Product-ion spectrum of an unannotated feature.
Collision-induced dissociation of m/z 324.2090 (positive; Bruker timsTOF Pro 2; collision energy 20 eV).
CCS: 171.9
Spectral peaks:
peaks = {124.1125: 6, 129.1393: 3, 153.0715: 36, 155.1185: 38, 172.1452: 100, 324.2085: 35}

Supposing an [M+H]+ ion, M works out to 324.2090 - 1.0073 = 323.2017 Da.
We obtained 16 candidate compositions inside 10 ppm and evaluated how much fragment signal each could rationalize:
C14H27F2N3O3 -1.0 ppm, 80%
C17H26FN3O2 +2.5 ppm, 100%
C20H25N3O +6.1 ppm, 80%
The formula C17H26FN3O2 best accounts for the observed fragments, at +2.5 ppm and RDBE 6.
Interpreting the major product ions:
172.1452 C8H18N3O+, loss of C9H9FO
155.1185 C8H15N2O+, loss of C9H12FNO
153.0715 C9H10FO+, loss of C8H17N3O
129.1393 C7H17N2+, loss of C10H10FNO2
124.1125 C8H14N+, loss of C9H13FN2O2
Fragmentation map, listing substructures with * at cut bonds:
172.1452 *NC(=O)N1CCC(CN(C)C)C1
155.1185 *C(=O)N1CCC(CN(C)C)C1
153.0715 *C(C)c1ccc(F)c(OC)c1
129.1393 *N1CCC(CN(C)C)C1
Answer: C17H26FN3O2, COc1cc(C(C)NC(=O)N2CCC(CN(C)C)C2)ccc1F
Isomeric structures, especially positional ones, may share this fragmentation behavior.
